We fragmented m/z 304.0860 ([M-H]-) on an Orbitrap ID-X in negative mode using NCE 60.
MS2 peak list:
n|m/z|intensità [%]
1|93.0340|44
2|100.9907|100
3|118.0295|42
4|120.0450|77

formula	C15H16ClN3O2
smiles	CC(C(=O)NC1CCOc2ccccc21)n1cc(Cl)cn1
